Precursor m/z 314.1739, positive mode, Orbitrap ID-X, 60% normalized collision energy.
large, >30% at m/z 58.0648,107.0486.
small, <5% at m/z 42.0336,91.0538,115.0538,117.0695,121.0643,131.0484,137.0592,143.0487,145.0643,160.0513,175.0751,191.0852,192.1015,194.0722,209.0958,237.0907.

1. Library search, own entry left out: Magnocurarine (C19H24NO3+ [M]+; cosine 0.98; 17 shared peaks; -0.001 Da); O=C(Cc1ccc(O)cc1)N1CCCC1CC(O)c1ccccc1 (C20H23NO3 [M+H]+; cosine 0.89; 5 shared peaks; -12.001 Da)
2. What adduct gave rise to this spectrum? [M]+
3. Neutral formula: C19H24NO3+
4. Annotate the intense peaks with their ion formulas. 121.0643 C8H9O+, 115.0538 C9H7+, 107.0486 C7H7O+, 58.0648 C3H8N+
5. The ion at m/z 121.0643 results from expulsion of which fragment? C11H15NO2
6. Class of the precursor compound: Organoheterocyclic compounds > Isoquinolines and derivatives
7. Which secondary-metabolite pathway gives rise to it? Alkaloids > Tyrosine alkaloids
8. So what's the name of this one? Lotusine
9. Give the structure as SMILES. c1c(OC)c(O)cc2c1C(Cc1ccc(O)cc1)[N+](C)(C)CC2
